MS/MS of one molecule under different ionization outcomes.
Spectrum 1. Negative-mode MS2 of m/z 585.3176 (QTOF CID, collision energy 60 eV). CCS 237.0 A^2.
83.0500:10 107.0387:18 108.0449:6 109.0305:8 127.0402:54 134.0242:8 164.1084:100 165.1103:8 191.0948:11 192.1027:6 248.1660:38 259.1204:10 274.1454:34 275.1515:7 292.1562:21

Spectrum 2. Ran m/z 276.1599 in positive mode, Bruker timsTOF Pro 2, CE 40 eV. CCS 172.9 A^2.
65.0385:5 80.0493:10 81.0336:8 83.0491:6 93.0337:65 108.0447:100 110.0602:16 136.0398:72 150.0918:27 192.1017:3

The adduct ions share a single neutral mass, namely 293.1624 from 585.3176 as [2M-H]-; 293.1632 from 276.1599 as [M+H-H2O]+.
- MolecularFormula: C16H23NO4
- Write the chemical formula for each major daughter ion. from the [M+H-H2O]+ precursor, 150.0918 C9H12NO+, 136.0398 C7H6NO2+, 110.0602 C6H8NO+, 108.0447 C6H6NO+, 93.0337 C6H5O+
- Best-matching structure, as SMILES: CCC(C)Oc1cccc(NC(=O)CC(C)(C)C(=O)O)c1
